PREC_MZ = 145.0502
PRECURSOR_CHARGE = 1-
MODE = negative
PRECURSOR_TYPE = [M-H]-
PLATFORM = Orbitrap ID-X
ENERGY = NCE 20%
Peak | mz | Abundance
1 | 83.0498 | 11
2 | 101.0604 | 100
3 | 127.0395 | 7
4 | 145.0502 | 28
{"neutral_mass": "146.0579", "candidate_formulas": "C6H10O4 (-3.0 ppm)", "formula": "C6H10O4", "fragments": "127.0395 C6H7O3-; 101.0604 C5H9O2-; 83.0498 C5H7O-", "class": "Lipids and lipid-like molecules > Fatty Acyls > Fatty acids and conjugates", "smiles": "CC(CCC(=O)O)C(=O)O", "name": "2-METHYLGLUTARIC ACID"}
